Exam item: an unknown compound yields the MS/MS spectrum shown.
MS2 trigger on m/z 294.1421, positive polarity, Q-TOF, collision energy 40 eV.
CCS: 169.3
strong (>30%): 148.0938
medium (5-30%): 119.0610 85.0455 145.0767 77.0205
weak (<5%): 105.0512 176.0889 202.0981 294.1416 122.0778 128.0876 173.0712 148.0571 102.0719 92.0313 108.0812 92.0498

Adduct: [M+H]+
Formula: C15H17F2N3O
Name: 2-(1H-1,3-benzodiazol-1-yl)-1-[3-(2,2-difluoroethyl)azetidin-1-yl]propan-1-one
Smiles: CC(C(=O)N1CC(CC(F)F)C1)n1cnc2ccccc21
